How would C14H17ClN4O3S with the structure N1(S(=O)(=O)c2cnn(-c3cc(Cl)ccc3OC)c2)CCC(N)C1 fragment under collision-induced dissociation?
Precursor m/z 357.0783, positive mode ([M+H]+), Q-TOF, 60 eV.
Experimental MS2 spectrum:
# abundant (above 30% of base peak)
154.006 [C5H4N3OS+]
# less abundant (5-30%)
194.025, 115.055, 141.011 [C7H6ClO+], 129.034, 168.022, 165.022 [C8H6ClN2+], 136.008
Collision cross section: 190.6
